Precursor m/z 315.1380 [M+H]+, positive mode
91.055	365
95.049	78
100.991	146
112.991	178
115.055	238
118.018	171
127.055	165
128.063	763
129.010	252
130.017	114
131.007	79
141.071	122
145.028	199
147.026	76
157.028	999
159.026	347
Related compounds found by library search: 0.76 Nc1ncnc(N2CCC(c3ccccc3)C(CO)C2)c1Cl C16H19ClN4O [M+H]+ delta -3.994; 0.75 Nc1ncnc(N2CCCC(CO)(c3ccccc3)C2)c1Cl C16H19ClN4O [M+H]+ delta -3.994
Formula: C17H19ClN4
Neutral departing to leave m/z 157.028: C12H14
Connectivity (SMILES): Nc1ncnc(N2CC(c3ccccc3)C3(CCC3)C2)c1Cl
Instrument: Bruker timsTOF Pro 2
Which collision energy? 60 eV
CCS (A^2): 177.3
